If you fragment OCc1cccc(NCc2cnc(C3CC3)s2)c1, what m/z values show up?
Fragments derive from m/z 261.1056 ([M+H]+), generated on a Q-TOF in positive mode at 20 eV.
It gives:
118.0657	100
243.0955	99
126.0379	90
176.0537	62
261.1067	54
209.1080	42
143.0734	9
136.0763	9
159.0921	7
138.0379	6
130.0659	6
132.0814	5
139.0462	5
